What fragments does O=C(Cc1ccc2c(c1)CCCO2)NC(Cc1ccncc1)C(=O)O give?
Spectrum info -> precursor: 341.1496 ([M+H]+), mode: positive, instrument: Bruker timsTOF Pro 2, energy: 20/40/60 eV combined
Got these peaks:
150.0556 (100), 104.0500 (26), 147.0811 (10), 341.1500 (9), 192.1021 (6), 122.0601 (2), 106.0655 (2)
CCS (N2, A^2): 177.5
